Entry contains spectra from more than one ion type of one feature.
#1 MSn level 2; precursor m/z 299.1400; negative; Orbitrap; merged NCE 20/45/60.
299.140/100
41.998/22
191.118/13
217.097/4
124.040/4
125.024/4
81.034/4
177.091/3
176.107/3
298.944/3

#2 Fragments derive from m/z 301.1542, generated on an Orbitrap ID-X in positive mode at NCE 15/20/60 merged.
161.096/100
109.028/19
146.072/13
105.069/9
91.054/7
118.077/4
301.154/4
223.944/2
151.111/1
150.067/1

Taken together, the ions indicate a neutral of 300.1473 from 299.1400 as [M-H]-; 300.1469 from 301.1542 as [M+H]+.
1. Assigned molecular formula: C17H20N2O3
2. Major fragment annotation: from the [M-H]- precursor, 217.097 C12H13N2O2-, 191.118 C11H15N2O-, 124.040 C6H6NO2-, 81.034 C5H5O-, 41.998 CNO-
3. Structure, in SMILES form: Cc1occc1C(=O)NNC(=O)c1ccc(C(C)(C)C)cc1
